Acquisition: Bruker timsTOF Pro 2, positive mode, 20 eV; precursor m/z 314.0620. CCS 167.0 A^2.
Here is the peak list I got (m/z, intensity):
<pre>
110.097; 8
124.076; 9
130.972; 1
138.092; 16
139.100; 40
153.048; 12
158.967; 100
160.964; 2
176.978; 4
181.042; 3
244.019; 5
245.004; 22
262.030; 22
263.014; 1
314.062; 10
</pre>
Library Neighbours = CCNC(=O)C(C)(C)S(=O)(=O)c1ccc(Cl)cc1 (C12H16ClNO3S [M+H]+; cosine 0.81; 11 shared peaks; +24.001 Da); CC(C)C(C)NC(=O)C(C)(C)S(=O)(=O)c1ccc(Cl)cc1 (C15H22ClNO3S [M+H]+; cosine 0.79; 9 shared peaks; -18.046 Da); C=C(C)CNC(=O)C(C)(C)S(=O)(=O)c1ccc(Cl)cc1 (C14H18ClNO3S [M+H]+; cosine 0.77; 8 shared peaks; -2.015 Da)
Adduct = [M+H]+
Formula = C14H16ClNO3S
Precursor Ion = C14H17ClNO3S+
Smiles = C#CC(C)NC(=O)C(C)(C)S(=O)(=O)c1ccc(Cl)cc1
